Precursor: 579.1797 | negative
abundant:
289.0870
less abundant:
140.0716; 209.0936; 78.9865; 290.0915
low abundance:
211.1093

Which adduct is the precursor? [2M-H]-. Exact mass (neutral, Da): 290.0936. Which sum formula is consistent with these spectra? C11H18N2O5S. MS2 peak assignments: 211.1093 C10H15N2O3-, 209.0936 C10H13N2O3-, 140.0716 C7H10NO2-, 78.9865 CH3O2S-. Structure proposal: CN(CC(=O)N1C2CCC1C(C(=O)O)C2)S(C)(=O)=O. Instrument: Bruker timsTOF Pro 2. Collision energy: stepped 20/40/60 eV. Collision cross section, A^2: 234.9.
